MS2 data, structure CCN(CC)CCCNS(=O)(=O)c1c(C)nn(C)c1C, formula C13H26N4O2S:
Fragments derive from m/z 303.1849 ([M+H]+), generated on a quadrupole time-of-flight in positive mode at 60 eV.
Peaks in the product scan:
86.0969 (100, C5H12N+), 109.0766 (58, C6H9N2+), 173.0383 (49, C6H9N2O2S+), 125.0716 (15), 72.0819 (10, C4H10N+), 71.0615 (7), 175.0343 (5), 82.0663 (5, C5H8N+)
CCS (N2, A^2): 168.0
